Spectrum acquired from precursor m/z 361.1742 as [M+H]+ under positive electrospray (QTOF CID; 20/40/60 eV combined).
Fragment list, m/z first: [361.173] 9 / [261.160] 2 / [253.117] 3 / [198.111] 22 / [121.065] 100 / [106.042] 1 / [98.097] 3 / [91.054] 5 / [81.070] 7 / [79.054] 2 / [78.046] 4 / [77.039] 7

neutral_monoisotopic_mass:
360.1661
Assigned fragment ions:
198.111 C8H15F3NO+; 121.065 C8H9O+; 91.054 C7H7+; 81.070 C6H9+; 77.039 C6H5+
Annotation, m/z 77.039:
C6H5+
Give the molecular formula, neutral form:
C17H23F3N2O3
Groups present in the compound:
methoxy, urea, benzene ring, trifluoromethyl
Structure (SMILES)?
COc1ccc(CNC(=O)NC2CCCC(OCC(F)(F)F)C2)cc1
